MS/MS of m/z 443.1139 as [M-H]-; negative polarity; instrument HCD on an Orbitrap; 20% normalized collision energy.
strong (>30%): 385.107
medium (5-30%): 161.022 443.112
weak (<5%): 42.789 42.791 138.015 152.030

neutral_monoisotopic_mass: 444.1218. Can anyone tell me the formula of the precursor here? C21H22F3O5S-. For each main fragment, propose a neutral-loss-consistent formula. 161.022 C7H4F3O-. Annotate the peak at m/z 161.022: C7H4F3O-. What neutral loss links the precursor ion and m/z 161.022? C14H18O4S. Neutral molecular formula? C21H23F3O5S. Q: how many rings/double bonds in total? 9. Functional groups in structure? carboxylic acid; thioether; benzene ring; trifluoromethyl. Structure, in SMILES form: CCOC(COc1ccc(C(F)(F)F)cc1)CSc1ccc(OCC(=O)O)c(C)c1. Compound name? Seladelpar.
